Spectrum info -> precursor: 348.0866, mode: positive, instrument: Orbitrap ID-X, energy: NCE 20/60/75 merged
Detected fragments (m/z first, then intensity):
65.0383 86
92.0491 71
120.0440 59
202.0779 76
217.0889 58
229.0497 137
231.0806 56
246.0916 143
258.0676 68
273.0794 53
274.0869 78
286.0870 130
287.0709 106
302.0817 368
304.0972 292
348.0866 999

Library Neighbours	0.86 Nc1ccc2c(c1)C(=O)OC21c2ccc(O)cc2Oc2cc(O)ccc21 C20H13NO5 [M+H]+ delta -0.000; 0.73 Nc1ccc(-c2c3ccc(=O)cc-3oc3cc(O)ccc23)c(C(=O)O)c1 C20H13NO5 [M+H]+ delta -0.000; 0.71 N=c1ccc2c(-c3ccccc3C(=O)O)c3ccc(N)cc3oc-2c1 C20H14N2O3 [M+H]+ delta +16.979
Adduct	[M+H]+
Formula	C20H13NO5
Rdbe	15
Smiles	Nc1ccc2c(c1)C1(OC2=O)c2ccc(O)cc2Oc2cc(O)ccc21
Name	6-Aminofluorescein
